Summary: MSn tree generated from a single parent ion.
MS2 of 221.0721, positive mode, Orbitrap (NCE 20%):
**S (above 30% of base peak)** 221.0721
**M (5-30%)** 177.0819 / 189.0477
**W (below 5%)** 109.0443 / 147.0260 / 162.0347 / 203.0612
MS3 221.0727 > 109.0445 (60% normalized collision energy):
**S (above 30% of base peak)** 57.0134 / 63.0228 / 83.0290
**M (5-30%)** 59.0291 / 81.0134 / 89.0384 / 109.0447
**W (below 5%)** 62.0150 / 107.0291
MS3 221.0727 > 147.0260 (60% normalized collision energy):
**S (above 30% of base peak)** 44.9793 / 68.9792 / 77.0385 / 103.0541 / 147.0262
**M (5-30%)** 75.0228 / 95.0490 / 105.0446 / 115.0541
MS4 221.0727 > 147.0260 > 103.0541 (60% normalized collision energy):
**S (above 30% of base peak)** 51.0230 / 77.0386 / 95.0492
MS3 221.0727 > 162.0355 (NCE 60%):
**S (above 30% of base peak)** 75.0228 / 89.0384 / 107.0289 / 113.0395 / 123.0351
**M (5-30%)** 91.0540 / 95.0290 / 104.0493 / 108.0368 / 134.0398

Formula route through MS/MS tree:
C11H10FN2O2+ -(C2H5NO)-> C9H5FNO+
Precursor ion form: [M+H]+. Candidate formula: C11H9FN2O2. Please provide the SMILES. Cc1nn(-c2cccc(F)c2)cc1C(=O)O.
